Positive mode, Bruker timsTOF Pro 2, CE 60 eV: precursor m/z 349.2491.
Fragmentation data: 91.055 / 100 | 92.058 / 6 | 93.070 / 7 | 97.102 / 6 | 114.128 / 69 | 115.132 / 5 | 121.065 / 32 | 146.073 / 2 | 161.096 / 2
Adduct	[M+H]+
Formula	C20H32N2O3
Smiles	COc1ccccc1CC(C)(CO)NCC(=O)N1C(C)CCCC1C
Name	1-(2,6-dimethylpiperidin-1-yl)-2-{[1-hydroxy-3-(2-methoxyphenyl)-2-methylpropan-2-yl]amino}ethan-1-one
